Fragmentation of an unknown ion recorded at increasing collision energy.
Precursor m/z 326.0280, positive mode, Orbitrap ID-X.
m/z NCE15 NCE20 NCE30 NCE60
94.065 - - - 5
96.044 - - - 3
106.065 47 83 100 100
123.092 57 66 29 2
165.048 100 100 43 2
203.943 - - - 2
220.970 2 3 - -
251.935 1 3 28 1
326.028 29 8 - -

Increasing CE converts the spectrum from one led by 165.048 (C8H9N2S+) to one led by 106.065 (C7H8N+).
1. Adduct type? [M+H]+
2. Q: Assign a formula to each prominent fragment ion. 165.048 C8H9N2S+; 123.092 C7H11N2+; 106.065 C7H8N+
3. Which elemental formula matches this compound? C14H13Cl2N3S
4. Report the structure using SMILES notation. S=C(NCCc1ccccn1)Nc1ccc(Cl)c(Cl)c1
